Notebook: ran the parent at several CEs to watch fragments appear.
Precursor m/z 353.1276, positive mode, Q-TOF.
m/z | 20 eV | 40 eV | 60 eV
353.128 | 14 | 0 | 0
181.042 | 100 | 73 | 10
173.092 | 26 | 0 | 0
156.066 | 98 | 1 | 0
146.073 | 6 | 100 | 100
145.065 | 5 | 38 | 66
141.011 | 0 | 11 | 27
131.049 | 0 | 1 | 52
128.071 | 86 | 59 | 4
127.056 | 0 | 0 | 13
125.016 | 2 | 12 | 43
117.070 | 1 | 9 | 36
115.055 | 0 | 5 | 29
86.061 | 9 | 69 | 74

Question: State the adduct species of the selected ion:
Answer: [M+H]+
Question: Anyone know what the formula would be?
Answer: C17H21ClN2O4
Question: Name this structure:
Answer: (2R,4R)-1-acetyl-N-(9-chloro-2,3,4,5-tetrahydro-1-benzoxepin-5-yl)-4-hydroxypyrrolidine-2-carboxamide
Question: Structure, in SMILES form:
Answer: CC(=O)N1CC(O)CC1C(=O)NC1CCCOc2c(Cl)cccc21
